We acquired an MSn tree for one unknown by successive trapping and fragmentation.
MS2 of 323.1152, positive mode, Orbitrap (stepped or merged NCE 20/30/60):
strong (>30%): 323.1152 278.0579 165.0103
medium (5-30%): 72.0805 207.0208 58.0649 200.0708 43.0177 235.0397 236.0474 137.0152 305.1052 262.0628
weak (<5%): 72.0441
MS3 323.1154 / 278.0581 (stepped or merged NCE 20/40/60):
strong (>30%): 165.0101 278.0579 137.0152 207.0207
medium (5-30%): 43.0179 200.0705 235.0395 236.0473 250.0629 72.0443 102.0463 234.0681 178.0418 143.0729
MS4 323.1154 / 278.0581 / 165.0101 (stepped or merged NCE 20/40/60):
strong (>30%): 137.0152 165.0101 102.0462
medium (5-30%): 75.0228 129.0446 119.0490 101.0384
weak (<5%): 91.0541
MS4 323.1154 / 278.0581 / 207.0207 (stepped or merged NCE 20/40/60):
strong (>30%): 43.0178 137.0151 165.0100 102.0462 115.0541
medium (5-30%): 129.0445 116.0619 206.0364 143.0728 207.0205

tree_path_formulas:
C16H20ClN2O3+, minus C2H7N gives C14H13ClNO3+, minus C5H7NO2 gives C9H6ClO+
C16H20ClN2O3+, minus C2H7N gives C14H13ClNO3+, minus C3H5NO gives C11H8ClO2+
- What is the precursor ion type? [M+H]+
- Chemical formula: C16H19ClN2O3
- Which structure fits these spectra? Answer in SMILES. CC(=O)C1=C(O)C(=O)N(CCN(C)C)C1c1ccc(Cl)cc1
- Structure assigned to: 4-Acetyl-5-(4-chloro-phenyl)-1-(2-dimethylamino-ethyl)-3-hydroxy-1,5-dihydro-pyrrol-2-one
